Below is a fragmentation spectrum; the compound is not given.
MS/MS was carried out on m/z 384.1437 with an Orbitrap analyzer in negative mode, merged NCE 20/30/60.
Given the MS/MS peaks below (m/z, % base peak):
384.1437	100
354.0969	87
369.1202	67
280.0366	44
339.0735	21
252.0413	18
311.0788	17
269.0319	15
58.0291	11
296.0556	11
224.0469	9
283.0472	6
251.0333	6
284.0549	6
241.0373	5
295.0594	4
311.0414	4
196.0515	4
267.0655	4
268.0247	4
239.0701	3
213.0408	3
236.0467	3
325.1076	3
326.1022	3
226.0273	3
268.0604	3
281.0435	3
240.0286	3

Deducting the [M-H]- adduct from the precursor gives 384.1437 + 1.0073 = 385.1510 Da.
Only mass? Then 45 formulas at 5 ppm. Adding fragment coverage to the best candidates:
C14H20FN7O5 0.0 ppm, 95%
C13H27N3O8S -2.4 ppm, 93%
C19H25F2NO3S -3.5 ppm, 94%
C21H23NO6 -4.1 ppm, 99%
C21H23NO6 is favoured by the fragmentation data (-4.1 ppm; RDBE 11).
Which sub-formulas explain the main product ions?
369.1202 C20H19NO6-, loss of a methyl radical (CH3)
354.0969 C19H16NO6-, loss of C2H6
339.0735 C18H13NO6-, loss of C3H9
311.0788 C17H13NO5-, loss of C4H9O
252.0413 C15H8O4-, loss of C6H14NO2
Solution: 3-Desmethylcolchicine (C21H23NO6), SMILES COc1c(O)cc2c(c1OC)-c1ccc(OC)c(=O)cc1C(NC(C)=O)CC2.
NP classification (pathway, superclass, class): Alkaloids / Tyrosine alkaloids / Phenethylisoquinoline alkaloids
